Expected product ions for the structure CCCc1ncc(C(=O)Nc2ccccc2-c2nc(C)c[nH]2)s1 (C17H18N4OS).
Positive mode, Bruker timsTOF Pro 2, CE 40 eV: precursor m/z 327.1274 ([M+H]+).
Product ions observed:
83.9904[0.05] [C3H2NS+], 126.0375[1.00] [C6H8NS+], 128.0531[0.06] [C6H10NS+], 154.0325[0.28] [C7H8NOS+], 200.0821[0.10] [C11H10N3O+], 280.0784[0.08], 309.1179[0.10] [C17H17N4S+]
CCS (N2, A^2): 182.3
